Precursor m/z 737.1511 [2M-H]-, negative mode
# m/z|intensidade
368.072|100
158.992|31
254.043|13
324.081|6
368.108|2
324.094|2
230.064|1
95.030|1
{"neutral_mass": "369.0795", "formula": "C15H16FN3O5S", "smiles": "Cc1c(NS(=O)(=O)c2cc(F)cc(C(=O)O)c2)cnn1C1CCOC1", "instrument": "Bruker timsTOF Pro 2", "collision_energy": "40 eV", "ccs": "252.0"}
